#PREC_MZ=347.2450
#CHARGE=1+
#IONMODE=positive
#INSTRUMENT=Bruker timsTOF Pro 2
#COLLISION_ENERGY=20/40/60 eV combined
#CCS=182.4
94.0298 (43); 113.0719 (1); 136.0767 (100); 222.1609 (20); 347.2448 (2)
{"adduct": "[M+H]+", "formula": "C19H30N4O2", "smiles": "CC(C)n1cccc1C(=O)N1CCN(C(=O)NC2CCCCC2)CC1"}
